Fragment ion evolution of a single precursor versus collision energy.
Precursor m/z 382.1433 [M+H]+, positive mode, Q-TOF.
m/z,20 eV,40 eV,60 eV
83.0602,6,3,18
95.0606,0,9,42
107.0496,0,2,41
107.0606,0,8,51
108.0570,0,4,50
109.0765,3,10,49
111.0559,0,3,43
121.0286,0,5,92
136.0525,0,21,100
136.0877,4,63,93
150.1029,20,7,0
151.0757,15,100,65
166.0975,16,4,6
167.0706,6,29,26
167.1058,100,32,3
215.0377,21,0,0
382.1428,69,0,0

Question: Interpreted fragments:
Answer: 215.0377 C9H11O4S+; 166.0975 C8H12N3O+; 151.0757 C9H11O2+; 150.1029 C8H12N3+; 136.0877 C7H10N3+; 111.0559 C5H7N2O+; 109.0765 C6H9N2+; 108.0570 C5H6N3+
Question: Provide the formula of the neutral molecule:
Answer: C17H23N3O5S
Question: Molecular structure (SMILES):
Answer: COc1cc(C)c(S(=O)(=O)N2CCOC(c3cnn(C)c3)C2)cc1OC
